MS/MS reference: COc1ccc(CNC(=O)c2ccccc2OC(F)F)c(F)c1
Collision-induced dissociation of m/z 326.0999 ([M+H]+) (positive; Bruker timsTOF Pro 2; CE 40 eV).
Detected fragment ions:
abundant (> 30 %) | 139.0555 [C8H8FO+]
less abundant (5–30 %) | 123.0244 [C7H4FO+], 171.0256 [C8H5F2O2+]
low abundance (≤ 5 %) | 96.0371 [C6H5F+], 109.0445 [C7H6F+]
CCS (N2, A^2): 243.6
